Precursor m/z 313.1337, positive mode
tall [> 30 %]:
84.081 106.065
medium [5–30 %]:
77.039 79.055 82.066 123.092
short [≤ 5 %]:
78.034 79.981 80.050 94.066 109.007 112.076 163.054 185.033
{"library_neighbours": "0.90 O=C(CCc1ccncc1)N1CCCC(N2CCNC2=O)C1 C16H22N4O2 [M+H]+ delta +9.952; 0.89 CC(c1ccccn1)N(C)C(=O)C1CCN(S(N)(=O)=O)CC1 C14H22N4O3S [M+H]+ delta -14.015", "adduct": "[M+H]+", "formula": "C13H20N4O3S", "smiles": "Cc1cccnc1CNC(=O)C1CCN(S(N)(=O)=O)CC1", "name": "N-[(3-methylpyridin-2-yl)methyl]-1-sulfamoylpiperidine-4-carboxamide", "instrument": "Bruker timsTOF Pro 2", "collision_energy": "60 eV", "ccs": "163.2"}
